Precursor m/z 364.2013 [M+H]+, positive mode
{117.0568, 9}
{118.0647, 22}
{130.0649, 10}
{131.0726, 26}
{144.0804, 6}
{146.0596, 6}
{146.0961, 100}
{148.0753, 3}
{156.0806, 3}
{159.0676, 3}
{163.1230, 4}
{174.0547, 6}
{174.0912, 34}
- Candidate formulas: C22H25N3O2 (-1.8 ppm), C11H27F2N5O6 (+3.0 ppm), C16H30ClN3O4 (+4.2 ppm), C16H31Cl2N5 (-4.5 ppm); 22 CHNOPSFCl formulas within 5 ppm
- Formula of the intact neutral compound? C22H25N3O2
- Annotated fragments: 174.0912 C11H12NO+, 146.0961 C10H12N+, 131.0726 C9H9N+, 130.0649 C9H8N+, 118.0647 C8H8N+
- Anything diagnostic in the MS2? 130.0649 = indolylmethyl (quinolinium)
- Proposed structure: CCOc1cccc2[nH]cc(CC(=O)NCC3(c4ccccn4)CCC3)c12
- Instrument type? Orbitrap ID-X
- Which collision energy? 60% (normalized)
